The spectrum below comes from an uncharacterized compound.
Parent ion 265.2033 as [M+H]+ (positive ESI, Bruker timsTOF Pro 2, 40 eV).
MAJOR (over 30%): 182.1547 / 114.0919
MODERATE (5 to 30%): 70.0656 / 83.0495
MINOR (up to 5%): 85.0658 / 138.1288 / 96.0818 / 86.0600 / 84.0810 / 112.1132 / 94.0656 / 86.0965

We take [M+H]+, so the intact neutral weighs 265.2033 - 1.0073 = 264.1960 Da.
My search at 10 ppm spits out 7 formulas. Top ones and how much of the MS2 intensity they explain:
C11H25FN4O2 -0.5 ppm, 50%
C12H29N2O2P -2.4 ppm, 50%
C14H24N4O +3.8 ppm, 100%
C7H21FN10 +9.7 ppm, 54%
C14H24N4O explains m/z 182.1547 as C11H20NO+, a fragment for which C7H21FN10 has no subformula.
C14H24N4O explains the most fragment signal, so it is taken as the formula (+3.8 ppm, 5 rings plus double bonds).
Annotated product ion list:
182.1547 C11H20NO+, loss of C3H5N3
138.1288 C9H16N+, loss of C5H9N3O
114.0919 C6H12NO+, loss of C8H13N3
96.0818 C6H10N+, loss of C8H15N3O
85.0658 C5H9O+, loss of C9H16N4
83.0495 C5H7O+, loss of C9H18N4
70.0656 C4H8N+, loss of C10H17N3O
The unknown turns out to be N-[(4-methyl-4H-1,2,4-triazol-3-yl)methyl]-N-[(oxolan-2-yl)methyl]cyclopentanamine; its formula is C14H24N4O and its SMILES is Cn1cnnc1CN(CC1CCCO1)C1CCCC1.
